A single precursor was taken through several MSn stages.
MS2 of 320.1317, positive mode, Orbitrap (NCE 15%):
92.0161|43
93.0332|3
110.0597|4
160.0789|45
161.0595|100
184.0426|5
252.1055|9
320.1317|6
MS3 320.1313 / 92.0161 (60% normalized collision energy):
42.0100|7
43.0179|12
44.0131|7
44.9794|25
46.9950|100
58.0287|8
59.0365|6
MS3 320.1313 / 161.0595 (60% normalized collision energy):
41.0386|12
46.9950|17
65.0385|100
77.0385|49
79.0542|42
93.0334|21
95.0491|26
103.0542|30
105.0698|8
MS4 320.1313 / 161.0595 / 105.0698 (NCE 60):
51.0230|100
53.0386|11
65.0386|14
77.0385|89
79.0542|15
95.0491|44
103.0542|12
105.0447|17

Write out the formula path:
C17H22NO3S+, minus C15H16O2 gives C2H6NOS+
C17H22NO3S+, minus C7H13NOS gives C10H9O2+, minus C2O2 gives C8H9+
1. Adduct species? [M+H]+
2. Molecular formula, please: C17H21NO3S
3. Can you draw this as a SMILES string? O=C(CSC1CCCC1)NCC(c1ccco1)c1ccco1
